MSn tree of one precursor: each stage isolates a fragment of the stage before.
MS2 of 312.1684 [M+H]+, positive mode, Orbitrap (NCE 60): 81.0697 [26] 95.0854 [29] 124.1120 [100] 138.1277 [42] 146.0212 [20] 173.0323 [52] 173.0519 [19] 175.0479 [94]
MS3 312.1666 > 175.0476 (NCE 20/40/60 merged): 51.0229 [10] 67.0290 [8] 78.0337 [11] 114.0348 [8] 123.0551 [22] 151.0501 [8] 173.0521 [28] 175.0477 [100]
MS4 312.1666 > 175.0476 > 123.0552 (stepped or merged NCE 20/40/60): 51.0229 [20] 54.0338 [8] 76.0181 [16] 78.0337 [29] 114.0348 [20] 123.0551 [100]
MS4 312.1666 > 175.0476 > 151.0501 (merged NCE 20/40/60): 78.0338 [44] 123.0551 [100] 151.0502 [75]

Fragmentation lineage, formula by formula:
C16H21F3N3+ -(C9H15N)-> C7H6F3N2+
1. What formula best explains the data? C16H20F3N3
2. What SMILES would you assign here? C(F)(F)(F)c1cc(N2CC(N3CC4CCCC4C3)C2)ccn1
